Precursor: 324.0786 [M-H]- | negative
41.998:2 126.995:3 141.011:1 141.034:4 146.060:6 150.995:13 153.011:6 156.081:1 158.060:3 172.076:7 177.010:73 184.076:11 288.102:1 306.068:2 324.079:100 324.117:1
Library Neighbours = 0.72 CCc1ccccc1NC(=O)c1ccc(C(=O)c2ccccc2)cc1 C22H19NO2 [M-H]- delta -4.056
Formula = C19H16ClNO2
Diagnostic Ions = 41.998 = cyanate
Smiles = Cc1cccc(C)c1NC(=O)C1=Cc2cc(Cl)ccc2OC=C1
Name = 7-chloro-N-(2,6-dimethylphenyl)-1-benzoxepine-4-carboxamide
Instrument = Orbitrap ID-X
Collision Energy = stepped or merged NCE 20/45/60
